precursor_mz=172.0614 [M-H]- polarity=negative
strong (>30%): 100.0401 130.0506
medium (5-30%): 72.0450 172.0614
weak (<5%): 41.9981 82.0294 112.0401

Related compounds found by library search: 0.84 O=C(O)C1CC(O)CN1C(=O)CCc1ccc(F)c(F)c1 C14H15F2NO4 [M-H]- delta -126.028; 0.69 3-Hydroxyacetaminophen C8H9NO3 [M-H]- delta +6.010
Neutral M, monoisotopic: 173.0688
Molecular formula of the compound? C7H11NO4
Fragmentation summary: 130.0506 C5H8NO3-, 100.0401 C4H6NO2-, 72.0450 C3H6NO-
Which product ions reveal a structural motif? 41.9981 = cyanate
Structure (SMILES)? CC(=O)N1CC(O)CC1C(=O)O
Title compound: (2R,4S)-1-acetyl-4-hydroxypyrrolidine-2-carboxylic acid
Instrument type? Orbitrap ID-X
Collision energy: 30% (normalized)
